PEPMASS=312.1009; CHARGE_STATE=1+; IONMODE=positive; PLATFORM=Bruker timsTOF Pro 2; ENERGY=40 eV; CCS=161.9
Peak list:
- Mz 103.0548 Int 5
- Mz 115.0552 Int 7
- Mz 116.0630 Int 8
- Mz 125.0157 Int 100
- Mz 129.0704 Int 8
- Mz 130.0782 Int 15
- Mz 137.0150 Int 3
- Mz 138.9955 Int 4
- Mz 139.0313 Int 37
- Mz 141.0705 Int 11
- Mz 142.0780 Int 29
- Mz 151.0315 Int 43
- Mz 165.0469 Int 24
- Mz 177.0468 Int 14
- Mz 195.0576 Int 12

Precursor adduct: [M+H]+
Anyone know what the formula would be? C15H18ClNO4
SMILES: CC(NC(=O)C1(c2ccccc2Cl)CCOCC1)C(=O)O
